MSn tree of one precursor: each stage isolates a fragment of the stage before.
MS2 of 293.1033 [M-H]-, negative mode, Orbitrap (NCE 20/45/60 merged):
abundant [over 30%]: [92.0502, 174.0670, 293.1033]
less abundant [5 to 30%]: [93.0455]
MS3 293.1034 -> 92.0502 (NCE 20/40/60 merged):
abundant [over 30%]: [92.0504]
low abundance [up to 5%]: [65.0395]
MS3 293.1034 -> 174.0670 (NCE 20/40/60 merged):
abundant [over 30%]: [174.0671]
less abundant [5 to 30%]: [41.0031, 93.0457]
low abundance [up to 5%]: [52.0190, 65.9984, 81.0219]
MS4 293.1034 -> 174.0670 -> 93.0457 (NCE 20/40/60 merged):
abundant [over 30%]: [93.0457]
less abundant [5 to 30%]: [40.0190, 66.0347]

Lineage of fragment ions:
C16H13N4O2- -(C10H7N3O2)-> C6H6N-
C16H13N4O2- -(C7H5NO)-> C9H8N3O-
Molecular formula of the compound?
C16H14N4O2
Annotation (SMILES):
Cc1[nH]n(-c2ccccn2)c(=O)c1C(=O)Nc1ccccc1
Title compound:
DMT1 blocker 1
